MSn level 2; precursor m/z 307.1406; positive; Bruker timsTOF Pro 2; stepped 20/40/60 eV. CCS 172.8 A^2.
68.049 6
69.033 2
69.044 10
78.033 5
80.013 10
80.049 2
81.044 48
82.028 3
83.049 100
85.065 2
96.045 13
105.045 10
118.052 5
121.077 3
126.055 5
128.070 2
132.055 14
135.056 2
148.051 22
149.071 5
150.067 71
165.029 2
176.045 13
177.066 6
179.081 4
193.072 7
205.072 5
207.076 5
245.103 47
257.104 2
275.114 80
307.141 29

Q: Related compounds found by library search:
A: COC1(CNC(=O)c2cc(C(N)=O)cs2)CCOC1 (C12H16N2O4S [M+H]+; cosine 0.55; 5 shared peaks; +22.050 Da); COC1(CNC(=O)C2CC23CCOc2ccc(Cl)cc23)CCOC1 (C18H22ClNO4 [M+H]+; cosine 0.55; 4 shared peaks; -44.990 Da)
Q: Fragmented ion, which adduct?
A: [M+H]+
Q: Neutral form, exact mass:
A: 306.1328
Q: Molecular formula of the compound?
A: C14H18N4O4
Q: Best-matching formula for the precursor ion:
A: C14H19N4O4+
Q: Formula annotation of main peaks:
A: 275.114 C13H15N4O3+; 245.103 C12H13N4O2+; 150.067 C7H8N3O+; 83.049 C5H7O+; 81.044 C4H5N2+
Q: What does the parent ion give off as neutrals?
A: CH4O (methanol) to 275.114
Q: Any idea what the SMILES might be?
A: COC1CCOCC1NC(=O)c1cc(Cn2cccn2)on1
